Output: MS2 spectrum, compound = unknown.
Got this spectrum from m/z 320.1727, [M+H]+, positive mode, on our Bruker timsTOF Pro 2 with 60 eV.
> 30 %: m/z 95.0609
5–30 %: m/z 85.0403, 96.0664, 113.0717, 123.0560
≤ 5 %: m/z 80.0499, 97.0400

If [M+H]+ is correct, the neutral compound is 320.1727 - 1.0073 = 319.1654 Da.
21 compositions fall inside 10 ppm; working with C15H21N5O3 (+3.1 ppm; RDBE 8).
Breaking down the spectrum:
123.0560 C6H7N2O+, loss of C9H15N3O2
113.0717 C5H9N2O+, loss of C10H13N3O2
97.0400 C4H5N2O+, loss of C11H17N3O2
95.0609 C5H7N2+, loss of C10H15N3O3
85.0403 C3H5N2O+, loss of C12H17N3O2
80.0499 C5H6N+, loss of C10H16N4O3
Product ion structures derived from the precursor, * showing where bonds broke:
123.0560 *C(=O)Cc1cnn(C)c1
113.0717 *Oc1cnn(CC)c1
97.0400 *Cn1cc(O*)cn1
85.0403 *Oc1cnn(*)c1
Annotation: c1nn(CC)cc1OC1COCC1NC(=O)Cc1cnn(C)c1, C15H21N5O3
